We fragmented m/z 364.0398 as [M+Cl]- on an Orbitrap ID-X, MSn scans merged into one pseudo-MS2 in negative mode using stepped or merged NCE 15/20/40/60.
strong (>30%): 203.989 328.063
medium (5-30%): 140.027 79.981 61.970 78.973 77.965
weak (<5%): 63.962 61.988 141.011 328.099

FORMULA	C12H16ClN5O2S
FRAGMENTS	328.063 C12H15ClN5O2S-; 203.989 C7H7ClNO2S-; 79.981 H2NO2S-; 78.973 HNO2S-; 77.965 NO2S-; 63.962 O2S-; 61.970 NOS-
SMILES	Cc1cc(S(=O)(=O)NCc2nc(N(C)C)n[nH]2)ccc1Cl
